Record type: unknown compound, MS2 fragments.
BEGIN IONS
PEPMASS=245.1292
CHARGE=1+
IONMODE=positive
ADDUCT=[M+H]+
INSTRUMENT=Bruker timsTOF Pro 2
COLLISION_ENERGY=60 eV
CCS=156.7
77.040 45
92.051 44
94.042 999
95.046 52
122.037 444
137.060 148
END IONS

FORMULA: C14H16N2O2
SMILES: COc1ccc(CNc2ccc(C)cn2)cc1O
